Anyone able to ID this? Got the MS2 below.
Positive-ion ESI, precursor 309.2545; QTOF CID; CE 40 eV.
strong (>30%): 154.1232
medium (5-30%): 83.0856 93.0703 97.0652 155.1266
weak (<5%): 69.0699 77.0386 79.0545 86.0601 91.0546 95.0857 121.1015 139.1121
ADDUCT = [M+H]+
NEUTRAL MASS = 308.2464
PRECURSOR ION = C18H33N2O2+
FORMULA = C18H32N2O2
SMILES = CC1(C)C(NCCNC(=O)CC2CCCC2)C2CCCOC21
